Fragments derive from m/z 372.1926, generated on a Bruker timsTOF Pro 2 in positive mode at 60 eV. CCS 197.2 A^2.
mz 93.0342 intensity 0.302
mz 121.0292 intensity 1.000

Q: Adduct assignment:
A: [M+H]+
Q: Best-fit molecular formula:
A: C20H25N3O4
Q: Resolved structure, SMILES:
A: Cc1nnc(C2CC(O)CN2C(=O)c2ccc(OC3CCCCC3)cc2)o1
